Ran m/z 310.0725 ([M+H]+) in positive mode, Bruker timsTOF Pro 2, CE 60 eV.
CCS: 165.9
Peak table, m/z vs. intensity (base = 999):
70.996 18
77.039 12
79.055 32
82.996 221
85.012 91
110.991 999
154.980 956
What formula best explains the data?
C12H14F3NO3S
Molecular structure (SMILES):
CCC(C)C(NC(=O)c1ccc(C(=O)O)s1)C(F)(F)F
